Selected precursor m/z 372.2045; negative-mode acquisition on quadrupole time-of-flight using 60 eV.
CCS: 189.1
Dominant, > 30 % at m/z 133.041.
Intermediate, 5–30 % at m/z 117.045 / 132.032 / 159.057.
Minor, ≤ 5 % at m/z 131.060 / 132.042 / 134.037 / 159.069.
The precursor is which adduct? [M-H]-
What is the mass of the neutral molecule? 373.2114
Elemental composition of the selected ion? C19H26N5O3-
Fragmentation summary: 159.057 C9H7N2O-, 133.041 C7H5N2O-, 131.060 C8H7N2-, 117.045 C7H5N2-
Can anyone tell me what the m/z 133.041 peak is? C7H5N2O-
Precursor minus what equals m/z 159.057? C10H19N3O2
What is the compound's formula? C19H27N5O3
RDB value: 9
What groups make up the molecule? tertiary amine, urea, benzene ring, morpholine, pyrrolidine, imidazole
Identify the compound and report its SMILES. O=C(NCCn1c(=O)[nH]c2ccccc21)N1CCCC1CN1CCOCC1
